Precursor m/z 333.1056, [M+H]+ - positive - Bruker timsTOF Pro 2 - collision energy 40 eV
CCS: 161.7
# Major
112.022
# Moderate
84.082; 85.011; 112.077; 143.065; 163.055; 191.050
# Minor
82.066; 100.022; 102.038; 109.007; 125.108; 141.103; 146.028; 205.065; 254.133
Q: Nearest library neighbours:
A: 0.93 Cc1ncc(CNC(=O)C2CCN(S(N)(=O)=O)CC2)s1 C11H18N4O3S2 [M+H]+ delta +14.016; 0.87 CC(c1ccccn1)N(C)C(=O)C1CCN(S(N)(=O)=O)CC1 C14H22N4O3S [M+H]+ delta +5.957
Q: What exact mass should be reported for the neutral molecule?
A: 332.0977
Q: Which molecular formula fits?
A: C12H20N4O3S2
Q: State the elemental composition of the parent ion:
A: C12H21N4O3S2+
Q: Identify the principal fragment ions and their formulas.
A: 163.055 C5H11N2O2S+, 143.065 C6H11N2S+, 112.077 C6H10NO+, 112.022 C5H6NS+, 84.082 C5H10N+
Q: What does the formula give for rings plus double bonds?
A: 5
Q: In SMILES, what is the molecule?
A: Cc1ncsc1CN(C)C(=O)C1CCN(S(N)(=O)=O)CC1
